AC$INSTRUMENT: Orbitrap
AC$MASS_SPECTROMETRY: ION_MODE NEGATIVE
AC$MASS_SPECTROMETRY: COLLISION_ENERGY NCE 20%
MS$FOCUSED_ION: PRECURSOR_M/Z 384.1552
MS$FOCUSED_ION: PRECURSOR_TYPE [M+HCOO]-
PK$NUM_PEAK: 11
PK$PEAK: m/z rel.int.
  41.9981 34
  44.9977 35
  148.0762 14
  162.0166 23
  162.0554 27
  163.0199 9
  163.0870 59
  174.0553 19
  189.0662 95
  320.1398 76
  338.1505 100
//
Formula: C19H21N3O3
Groups: amide; alcohol; urea; benzene ring
Smiles: O=C(NCCNC(=O)c1ccccc1)NC1c2ccccc2CC1O
